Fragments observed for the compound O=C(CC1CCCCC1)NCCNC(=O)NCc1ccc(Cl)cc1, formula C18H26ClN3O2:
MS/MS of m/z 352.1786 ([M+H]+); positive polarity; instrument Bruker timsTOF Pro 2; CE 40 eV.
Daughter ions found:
5–30 % at m/z 87.057 [C3H7N2O+] 125.097 [C8H13O+] 211.064 [C10H12ClN2O+].
> 30 % at m/z 168.139 [C10H18NO+] 125.016 [C7H6Cl+] 97.102 [C7H13+].
CCS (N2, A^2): 195.1
